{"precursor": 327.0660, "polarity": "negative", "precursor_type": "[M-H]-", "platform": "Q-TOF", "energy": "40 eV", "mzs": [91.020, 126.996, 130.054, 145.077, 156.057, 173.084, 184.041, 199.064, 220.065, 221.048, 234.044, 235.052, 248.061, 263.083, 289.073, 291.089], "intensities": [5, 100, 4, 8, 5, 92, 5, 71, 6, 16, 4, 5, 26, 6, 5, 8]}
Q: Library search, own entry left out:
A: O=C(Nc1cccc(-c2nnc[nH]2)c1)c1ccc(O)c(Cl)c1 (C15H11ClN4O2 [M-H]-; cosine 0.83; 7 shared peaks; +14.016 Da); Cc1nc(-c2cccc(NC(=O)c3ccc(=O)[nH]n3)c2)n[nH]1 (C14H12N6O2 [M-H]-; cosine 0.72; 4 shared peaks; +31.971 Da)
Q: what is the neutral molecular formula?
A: C16H13ClN4O2
Q: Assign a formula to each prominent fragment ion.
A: 291.089 C16H11N4O2-; 173.084 C9H9N4-; 126.996 C6H4ClO-
Q: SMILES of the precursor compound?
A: Cc1nc(-c2cccc(NC(=O)c3ccc(O)c(Cl)c3)c2)n[nH]1
